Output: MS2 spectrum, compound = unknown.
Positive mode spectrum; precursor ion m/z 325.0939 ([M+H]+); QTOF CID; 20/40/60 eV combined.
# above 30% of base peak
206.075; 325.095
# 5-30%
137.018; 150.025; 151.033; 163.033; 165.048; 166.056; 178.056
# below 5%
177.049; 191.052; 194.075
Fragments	178.056 C9H10N2S+; 163.033 C8H7N2S+; 150.025 C7H6N2S+
Formula	C14H14F2N4OS
Groups	thiophene; pyrimidine
Smiles	CCc1cc2c(NCc3cc(C(F)F)on3)nc(C)nc2s1
